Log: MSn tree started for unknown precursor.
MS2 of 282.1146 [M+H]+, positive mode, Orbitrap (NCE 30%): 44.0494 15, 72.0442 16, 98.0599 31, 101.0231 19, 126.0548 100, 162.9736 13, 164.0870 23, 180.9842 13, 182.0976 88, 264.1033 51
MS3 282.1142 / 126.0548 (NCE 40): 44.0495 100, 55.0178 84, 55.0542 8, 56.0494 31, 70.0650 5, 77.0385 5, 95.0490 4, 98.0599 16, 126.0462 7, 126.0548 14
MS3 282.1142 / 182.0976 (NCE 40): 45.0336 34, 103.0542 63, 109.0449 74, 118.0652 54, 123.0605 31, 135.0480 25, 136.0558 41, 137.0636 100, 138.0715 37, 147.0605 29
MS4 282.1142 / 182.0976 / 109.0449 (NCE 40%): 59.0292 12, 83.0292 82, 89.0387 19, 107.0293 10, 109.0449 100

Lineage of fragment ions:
C14H17FNO4+, minus C8H9FO2 gives C6H8NO2+
C14H17FNO4+, minus C4H4O3 gives C10H13FNO+, minus C3H7NO gives C7H6F+
Neutral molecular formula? C14H16FNO4. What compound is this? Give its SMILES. O=C(O)CCC(=O)N1CCOC(c2ccc(F)cc2)C1.
